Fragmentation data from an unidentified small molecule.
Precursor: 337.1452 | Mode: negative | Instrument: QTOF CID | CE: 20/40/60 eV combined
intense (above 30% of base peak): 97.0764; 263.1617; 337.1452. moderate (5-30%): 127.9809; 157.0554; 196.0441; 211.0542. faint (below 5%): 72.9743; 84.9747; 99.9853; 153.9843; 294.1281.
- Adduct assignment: [M-H]-
- Based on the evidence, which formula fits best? C14H22N6O2S
- Connectivity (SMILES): CC(C)Cn1nnnc1SCC(=O)Nc1cc(C(C)(C)C)no1
